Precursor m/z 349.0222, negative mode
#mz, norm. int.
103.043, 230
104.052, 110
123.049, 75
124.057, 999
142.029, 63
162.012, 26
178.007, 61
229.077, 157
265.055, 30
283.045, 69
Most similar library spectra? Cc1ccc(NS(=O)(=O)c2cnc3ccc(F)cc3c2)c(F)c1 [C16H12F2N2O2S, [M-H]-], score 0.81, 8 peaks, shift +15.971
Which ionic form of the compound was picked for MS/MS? [M-H]-
Formula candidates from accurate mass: C16H12ClFN2O2S (+0.8 ppm), C8H16ClFN4O4S2 (+2.6 ppm), C11H12F2N4O3S2 (-6.9 ppm); 140 CHNOPSFCl formulas within 10 ppm
Which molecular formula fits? C16H12ClFN2O2S
MS2 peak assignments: 124.057 C7H7FN-; 103.043 C7H5N-
What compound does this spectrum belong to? 8-chloro-N-(2-fluoro-4-methylphenyl)quinoline-5-sulfonamide
Propose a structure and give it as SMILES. Cc1ccc(NS(=O)(=O)c2ccc(Cl)c3ncccc23)c(F)c1
MS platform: Bruker timsTOF Pro 2
CE: 60 eV
Collision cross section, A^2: 174.4
